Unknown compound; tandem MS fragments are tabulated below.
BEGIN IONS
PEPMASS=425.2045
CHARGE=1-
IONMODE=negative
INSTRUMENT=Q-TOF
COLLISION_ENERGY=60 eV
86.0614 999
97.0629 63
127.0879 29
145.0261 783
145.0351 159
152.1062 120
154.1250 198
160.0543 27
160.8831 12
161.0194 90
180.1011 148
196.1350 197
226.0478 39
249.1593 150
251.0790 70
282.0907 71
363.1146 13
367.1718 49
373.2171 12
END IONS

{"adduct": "[M-H]-", "formula": "C22H29F3N2O3", "smiles": "CC(C)C(=O)N1CCC(C(=O)NC2(c3cccc(C(F)(F)F)c3)CCOCC2)CC1"}
